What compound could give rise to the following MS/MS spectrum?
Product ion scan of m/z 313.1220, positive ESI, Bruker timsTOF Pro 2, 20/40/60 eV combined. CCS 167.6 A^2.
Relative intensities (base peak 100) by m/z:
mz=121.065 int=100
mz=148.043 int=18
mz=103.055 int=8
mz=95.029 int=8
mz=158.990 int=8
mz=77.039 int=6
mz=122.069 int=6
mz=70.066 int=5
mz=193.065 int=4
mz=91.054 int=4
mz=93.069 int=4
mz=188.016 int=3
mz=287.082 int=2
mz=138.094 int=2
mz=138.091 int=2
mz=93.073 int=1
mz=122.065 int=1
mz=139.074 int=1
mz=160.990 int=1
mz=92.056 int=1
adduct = [M+H]+
formula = C14H20N2O4S
smiles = CS(=O)(=O)N1CCCC1C(=O)NC1CCCc2occc21
